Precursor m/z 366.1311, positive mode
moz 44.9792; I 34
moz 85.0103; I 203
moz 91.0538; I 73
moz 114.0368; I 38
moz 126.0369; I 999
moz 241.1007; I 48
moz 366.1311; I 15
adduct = [M+H]+
candidate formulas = C9H25ClFN7OS2 (+1.0 ppm), C17H23N3O2S2 (+1.8 ppm), C14H16FN7O4 (-2.6 ppm), C14H21F6NOS (-2.7 ppm), C12H24ClN7S2 (+4.1 ppm); 48 CHNOPSFCl formulas within 5 ppm
formula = C17H23N3O2S2
diagnostic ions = 91.0538 = benzyl/tropylium
smiles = Cc1nc(C)c(CN(C)C2CN(S(=O)(=O)Cc3ccccc3)C2)s1
instrument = Orbitrap ID-X
collision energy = stepped or merged NCE 20/30/60
